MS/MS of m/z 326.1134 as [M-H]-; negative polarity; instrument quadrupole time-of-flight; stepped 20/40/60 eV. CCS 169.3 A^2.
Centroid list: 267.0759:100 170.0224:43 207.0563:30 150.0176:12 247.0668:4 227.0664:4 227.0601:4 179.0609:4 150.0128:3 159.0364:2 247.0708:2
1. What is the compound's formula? C15H16F3N3O2
2. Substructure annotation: amide, alcohol, aniline nitrogen, nitrile, benzene ring, piperidine, trifluoromethyl
3. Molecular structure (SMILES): N#Cc1ccc(N2CCCC(O)(CC(N)=O)C2)c(C(F)(F)F)c1
